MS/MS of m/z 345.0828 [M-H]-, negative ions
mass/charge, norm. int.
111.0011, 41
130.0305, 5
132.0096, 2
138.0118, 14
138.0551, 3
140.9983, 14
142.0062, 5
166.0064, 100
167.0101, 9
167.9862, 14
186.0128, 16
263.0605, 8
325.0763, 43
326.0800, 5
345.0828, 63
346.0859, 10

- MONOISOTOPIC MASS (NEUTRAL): 346.0896
- what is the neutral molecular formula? C15H17ClF2N2O3
- Assigned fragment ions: 325.0763 C15H15ClFN2O3-; 186.0128 C8H6ClFNO-; 166.0064 C8H5ClNO-
- Functional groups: amide, lactam, benzene ring, aryl chloride
- Report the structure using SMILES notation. O=C(CC1CCCC(=O)N1)Nc1ccc(Cl)cc1OCC(F)F
- Record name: N-[4-chloro-2-(2,2-difluoroethoxy)phenyl]-2-(6-oxopiperidin-2-yl)acetamide
- MS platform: Bruker timsTOF Pro 2
- Energy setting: 20/40/60 eV combined
- CCS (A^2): 177.7
